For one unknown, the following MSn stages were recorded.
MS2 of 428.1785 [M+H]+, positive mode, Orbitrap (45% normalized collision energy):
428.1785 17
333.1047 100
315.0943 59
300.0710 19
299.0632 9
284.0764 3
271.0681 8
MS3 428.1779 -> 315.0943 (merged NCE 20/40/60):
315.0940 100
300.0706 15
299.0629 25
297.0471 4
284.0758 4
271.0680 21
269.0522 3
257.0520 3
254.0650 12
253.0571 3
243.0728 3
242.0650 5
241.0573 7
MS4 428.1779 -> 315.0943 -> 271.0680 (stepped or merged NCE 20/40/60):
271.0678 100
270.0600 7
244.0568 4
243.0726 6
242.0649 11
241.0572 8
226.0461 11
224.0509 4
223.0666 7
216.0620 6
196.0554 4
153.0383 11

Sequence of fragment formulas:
C23H24F2N3O3+ -(C6H11NO)-> C17H13F2N2O2+ -(C2H4O)-> C15H9F2N2O+
formula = C23H23F2N3O3
name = N-(3,4-DIFLUOROPHENYL)-6,7-DIMETHOXY-2-(PIPERIDINE-1-CARBONYL)QUINOLIN-4-AMINE
smiles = COc1cc2nc(C(=O)N3CCCCC3)cc(Nc3ccc(F)c(F)c3)c2cc1OC
